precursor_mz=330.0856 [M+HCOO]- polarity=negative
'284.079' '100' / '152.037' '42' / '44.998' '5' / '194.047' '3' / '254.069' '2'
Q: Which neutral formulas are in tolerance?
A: C10H12FN5O4 (+0.2 ppm), C9H19NO7S (-2.9 ppm), C12H19Cl2F2N (+4.0 ppm), C13H11N5O3 (+4.2 ppm), C11H8FN9 (-4.5 ppm); 14 CHNOPSFCl formulas within 5 ppm
Q: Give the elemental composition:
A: C10H12FN5O4
Q: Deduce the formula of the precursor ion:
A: C11H13FN5O6-
Q: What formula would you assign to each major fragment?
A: 284.079 C10H11FN5O4-
Q: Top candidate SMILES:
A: Nc1nc(F)nc2c1ncn2C1OC(CO)C(O)C1O
Q: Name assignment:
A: Fludarabine
Q: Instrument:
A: Orbitrap ID-X
Q: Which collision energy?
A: NCE 20%
